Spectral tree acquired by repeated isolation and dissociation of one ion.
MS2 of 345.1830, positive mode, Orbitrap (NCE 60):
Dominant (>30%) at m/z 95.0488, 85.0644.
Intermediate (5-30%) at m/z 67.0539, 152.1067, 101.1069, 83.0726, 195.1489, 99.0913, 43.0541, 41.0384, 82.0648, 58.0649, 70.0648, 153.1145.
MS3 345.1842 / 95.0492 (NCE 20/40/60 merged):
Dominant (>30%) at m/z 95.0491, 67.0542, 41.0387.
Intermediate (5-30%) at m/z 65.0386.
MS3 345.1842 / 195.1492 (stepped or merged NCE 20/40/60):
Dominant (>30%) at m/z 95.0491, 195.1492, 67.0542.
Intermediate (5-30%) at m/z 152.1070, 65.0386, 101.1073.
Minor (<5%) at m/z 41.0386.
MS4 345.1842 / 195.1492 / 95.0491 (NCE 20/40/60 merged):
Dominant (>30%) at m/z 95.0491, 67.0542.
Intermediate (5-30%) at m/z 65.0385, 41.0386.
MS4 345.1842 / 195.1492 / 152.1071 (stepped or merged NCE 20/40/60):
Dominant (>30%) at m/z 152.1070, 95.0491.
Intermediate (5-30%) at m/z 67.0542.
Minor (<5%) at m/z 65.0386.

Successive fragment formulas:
C16H29N2O4S+, minus C10H22N2O3S gives C6H7O+
C16H29N2O4S+, minus C5H10O3S gives C11H19N2O+, minus C5H12N2 gives C6H7O+
C16H29N2O4S+, minus C5H10O3S gives C11H19N2O+, minus C2H5N gives C9H14NO+
ADDUCT: [M+H]+
FORMULA: C16H28N2O4S
SMILES: CC(C)C(=O)N1CCCN(C(=O)C2(S(C)(=O)=O)CCCC2)CC1
